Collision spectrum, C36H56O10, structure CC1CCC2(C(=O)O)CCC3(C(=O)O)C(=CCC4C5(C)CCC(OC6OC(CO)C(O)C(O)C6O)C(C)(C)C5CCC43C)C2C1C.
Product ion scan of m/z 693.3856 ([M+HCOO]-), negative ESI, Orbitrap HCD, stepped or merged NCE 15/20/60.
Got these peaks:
* 59.0135 3 C2H3O2-
* 101.0240 4 C4H5O3-
* 117.0343 3 C8H5O-
* 119.0498 10 C8H7O-
* 145.0291 8 C9H5O2-
* 163.0398 9 C9H7O3-
* 279.0851 4
* 603.3884 100 C35H55O8-
* 647.3771 31 C36H55O10-
